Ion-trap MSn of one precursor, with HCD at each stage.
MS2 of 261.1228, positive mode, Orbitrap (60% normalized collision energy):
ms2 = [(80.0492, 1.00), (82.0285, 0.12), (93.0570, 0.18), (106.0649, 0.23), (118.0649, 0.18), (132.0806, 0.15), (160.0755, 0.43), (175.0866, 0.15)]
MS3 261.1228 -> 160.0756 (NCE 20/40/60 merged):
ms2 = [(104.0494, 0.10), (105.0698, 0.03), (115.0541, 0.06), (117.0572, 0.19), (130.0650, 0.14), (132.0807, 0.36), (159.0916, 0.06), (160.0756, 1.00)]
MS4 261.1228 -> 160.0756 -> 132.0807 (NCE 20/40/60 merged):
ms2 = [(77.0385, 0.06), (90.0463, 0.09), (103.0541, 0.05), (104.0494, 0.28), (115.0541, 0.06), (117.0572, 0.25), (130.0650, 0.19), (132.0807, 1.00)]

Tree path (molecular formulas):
C14H17N2O3+ -(C4H7NO2)-> C10H10NO+ -(CO)-> C9H10N+
1. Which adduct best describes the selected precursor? [M+H]+
2. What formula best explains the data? C14H16N2O3
3. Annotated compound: rac-(2R,3R)-1-cyclopropyl-6-oxo-2-(pyridin-4-yl)piperidine-3-carboxylic acid
4. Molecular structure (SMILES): O=C(O)C1CCC(=O)N(C2CC2)C1c1ccncc1
